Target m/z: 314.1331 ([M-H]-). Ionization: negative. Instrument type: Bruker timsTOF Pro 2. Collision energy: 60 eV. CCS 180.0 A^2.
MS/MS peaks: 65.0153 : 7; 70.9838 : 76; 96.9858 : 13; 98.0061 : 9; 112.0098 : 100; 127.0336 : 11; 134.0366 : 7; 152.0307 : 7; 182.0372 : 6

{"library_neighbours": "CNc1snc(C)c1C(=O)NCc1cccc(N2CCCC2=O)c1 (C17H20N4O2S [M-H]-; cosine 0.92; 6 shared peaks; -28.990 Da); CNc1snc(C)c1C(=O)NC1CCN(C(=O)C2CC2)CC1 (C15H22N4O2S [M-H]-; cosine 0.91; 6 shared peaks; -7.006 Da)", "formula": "C17H21N3OS", "smiles": "CNc1snc(C)c1C(=O)NCC1CCCc2ccccc21"}
